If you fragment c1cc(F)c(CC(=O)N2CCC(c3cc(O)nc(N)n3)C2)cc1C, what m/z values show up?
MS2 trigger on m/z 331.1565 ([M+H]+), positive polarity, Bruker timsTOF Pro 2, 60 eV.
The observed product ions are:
#1 mz 77.040 intens 143
#2 mz 80.051 intens 52
#3 mz 82.066 intens 37
#4 mz 94.066 intens 20
#5 mz 97.046 intens 52
#6 mz 102.047 intens 21
#7 mz 103.055 intens 208
#8 mz 108.045 intens 163
#9 mz 110.061 intens 967
#10 mz 121.046 intens 28
#11 mz 122.059 intens 39
#12 mz 123.061 intens 999
#13 mz 135.056 intens 23
#14 mz 150.067 intens 28
#15 mz 152.083 intens 819
CCS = 171.3
